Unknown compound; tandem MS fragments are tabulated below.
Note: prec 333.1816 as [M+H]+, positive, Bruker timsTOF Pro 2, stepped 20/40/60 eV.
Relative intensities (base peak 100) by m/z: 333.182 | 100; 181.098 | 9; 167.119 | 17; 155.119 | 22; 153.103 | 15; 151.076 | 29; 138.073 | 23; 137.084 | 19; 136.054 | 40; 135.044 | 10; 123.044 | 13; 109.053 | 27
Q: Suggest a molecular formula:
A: C18H24N2O4
Q: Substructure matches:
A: amide; lactam; methoxy; benzene ring; piperidine
Q: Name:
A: (4aR,7aS)-1-[2-(2-methoxy-4-methylphenoxy)acetyl]-6-methyl-octahydro-1H-pyrrolo[3,4-b]pyridin-5-one
Q: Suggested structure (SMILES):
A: COc1cc(C)ccc1OCC(=O)N1CCCC2C(=O)N(C)CC21
